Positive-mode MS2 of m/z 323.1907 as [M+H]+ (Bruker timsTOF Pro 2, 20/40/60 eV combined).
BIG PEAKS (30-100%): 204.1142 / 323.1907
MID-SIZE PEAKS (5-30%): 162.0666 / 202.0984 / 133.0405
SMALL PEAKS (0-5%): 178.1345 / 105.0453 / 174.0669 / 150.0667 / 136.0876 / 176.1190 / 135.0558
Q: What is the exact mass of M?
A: 322.1827
Q: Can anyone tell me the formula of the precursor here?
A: C16H27N4OS+
Q: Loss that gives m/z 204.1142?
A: C5H13NS
Q: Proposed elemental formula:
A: C16H26N4OS
Q: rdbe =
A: 6
Q: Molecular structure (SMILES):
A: c1cc(NC(=O)NC(CC)CSC)c(C)nc1N1CCCC1
